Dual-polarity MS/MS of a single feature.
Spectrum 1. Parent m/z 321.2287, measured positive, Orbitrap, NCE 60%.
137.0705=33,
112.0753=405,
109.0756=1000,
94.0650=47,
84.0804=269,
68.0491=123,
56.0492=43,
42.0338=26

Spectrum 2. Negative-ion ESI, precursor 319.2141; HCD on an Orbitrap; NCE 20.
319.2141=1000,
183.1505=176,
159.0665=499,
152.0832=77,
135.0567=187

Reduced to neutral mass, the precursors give 320.2214 from 321.2287 as [M+H]+; 320.2214 from 319.2141 as [M-H]-.
1. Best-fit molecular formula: C17H28N4O2
2. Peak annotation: from the [M+H]+ precursor, 112.0753 C6H10NO+; 109.0756 C6H9N2+; 94.0650 C6H8N+; 84.0804 C5H10N+; 68.0491 C4H6N+
3. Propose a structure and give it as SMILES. [nH]1nc(C)c(CC(=O)N2CCC(C(=O)NCC(C)C)CC2)c1C
